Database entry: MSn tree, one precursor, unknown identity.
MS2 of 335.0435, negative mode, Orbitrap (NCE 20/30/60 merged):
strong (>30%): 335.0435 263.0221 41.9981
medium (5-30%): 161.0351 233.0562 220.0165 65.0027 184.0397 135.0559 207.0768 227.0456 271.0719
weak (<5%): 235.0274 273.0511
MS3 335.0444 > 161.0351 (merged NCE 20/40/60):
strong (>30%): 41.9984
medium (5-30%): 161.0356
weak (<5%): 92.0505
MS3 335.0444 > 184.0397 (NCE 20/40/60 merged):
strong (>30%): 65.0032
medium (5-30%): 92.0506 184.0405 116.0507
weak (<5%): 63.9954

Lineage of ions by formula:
C15H12ClN2O5- -(C7H7ClO3)-> C8H5N2O2-
C15H12ClN2O5- -(C4H6ClNO3)-> C11H6NO2-
adduct	[M-H]-
formula	C15H13ClN2O5
smiles	O=C(O)CCNC(=O)c1ccc(NC(=O)c2ccc(Cl)o2)cc1
